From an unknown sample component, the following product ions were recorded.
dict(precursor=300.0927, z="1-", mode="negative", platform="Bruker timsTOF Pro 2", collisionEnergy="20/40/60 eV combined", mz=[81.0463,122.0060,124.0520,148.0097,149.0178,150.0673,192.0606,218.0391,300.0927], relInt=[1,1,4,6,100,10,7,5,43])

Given [M-H]-, one obtains M = 300.0927 + 1.0073 = 301.1000 Da.
Considering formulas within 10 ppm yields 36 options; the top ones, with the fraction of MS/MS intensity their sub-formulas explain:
C14H15N5OS +0.8 ppm, 98%
C13H17ClFN3O2 +2.1 ppm, 93%
C11H16FN5O2S -3.0 ppm, 98%
C12H20N3O2PS -4.7 ppm, 99%
C13H20ClN3OS -5.3 ppm, 95%
Rather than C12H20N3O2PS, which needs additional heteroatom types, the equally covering C14H15N5OS is selected (+0.8 ppm, RDBE 10).
Observed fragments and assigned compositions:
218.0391 C10H8N3OS-, loss of C4H6N2
192.0606 C9H10N3S-, loss of C5H4N2O
150.0673 C7H8N3O-, loss of C7H6N2S
149.0178 C7H5N2S-, loss of C7H9N3O
148.0097 C7H4N2S-, loss of C7H10N3O
124.0520 C5H6N3O-, loss of C9H8N2S
Annotated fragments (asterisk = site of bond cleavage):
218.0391 *C(=O)NCCNc1nc2ccccc2s1
192.0606 *NCCNc1nc2ccccc2s1
150.0673 *CCNC(=O)c1cc(C)n[nH]1
149.0178 *Nc1nc2ccccc2s1
The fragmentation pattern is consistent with Cc1cc(C(=O)NCCNc2nc3ccccc3s2)[nH]n1, formula C14H15N5OS.
